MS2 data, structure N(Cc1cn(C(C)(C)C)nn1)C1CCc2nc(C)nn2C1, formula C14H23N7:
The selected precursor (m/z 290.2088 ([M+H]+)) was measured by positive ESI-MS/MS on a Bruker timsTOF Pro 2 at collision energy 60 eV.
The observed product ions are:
68.0496|32% (C4H6N+)
69.0445|19%
78.0340|38%
80.0498|26%
82.0404|24% (C3H4N3+)
93.0579|18%
94.0657|23%
95.0608|25% (C5H7N2+)
97.0638|34% (C4H7N3+)
98.0716|24% (C4H8N3+)
106.0652|33%
109.0760|30% (C6H9N2+)
110.0717|73% (C5H8N3+)
121.0634|13% (C6H7N3+)
134.0715|54% (C7H8N3+)
136.0873|100% (C7H10N3+)
Collision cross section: 170.1
